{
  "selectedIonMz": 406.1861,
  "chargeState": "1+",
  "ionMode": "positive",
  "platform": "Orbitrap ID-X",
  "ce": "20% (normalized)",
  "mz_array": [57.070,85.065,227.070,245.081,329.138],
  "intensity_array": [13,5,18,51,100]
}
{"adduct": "[M+NH4]+", "formula": "C21H24O7", "smiles": "CCC(C)C(=O)OC1C(OC(C)=O)c2c(ccc3ccc(=O)oc23)OC1(C)C", "name": "Visnadine"}
